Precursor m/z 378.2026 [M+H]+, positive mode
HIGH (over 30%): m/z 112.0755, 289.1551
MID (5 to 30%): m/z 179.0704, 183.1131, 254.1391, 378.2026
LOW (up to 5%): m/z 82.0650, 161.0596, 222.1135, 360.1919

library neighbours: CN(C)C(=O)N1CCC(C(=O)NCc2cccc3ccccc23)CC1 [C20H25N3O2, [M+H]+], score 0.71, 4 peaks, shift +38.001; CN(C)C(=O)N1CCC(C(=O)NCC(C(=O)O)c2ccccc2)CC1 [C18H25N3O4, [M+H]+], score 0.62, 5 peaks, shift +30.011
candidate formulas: C19H27N3O5 (+0.7 ppm), C12H27N9O3S (-1.1 ppm), C16H31ClF3NO3 (+2.3 ppm), C12H30ClF2N7S (+3.5 ppm), C20H28FN3OS (+4.3 ppm); 29 CHNOPSFCl formulas within 5 ppm
formula: C19H27N3O5
fragments: 360.1919 C19H26N3O4+; 289.1551 C16H21N2O3+; 183.1131 C9H15N2O2+; 179.0704 C10H11O3+; 112.0755 C6H10NO+
rdbe: 8
smiles: COc1cc(C(=O)O)ccc1CCNC(=O)C1CCN(C(=O)N(C)C)CC1
instrument: Orbitrap ID-X
collision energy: NCE 20
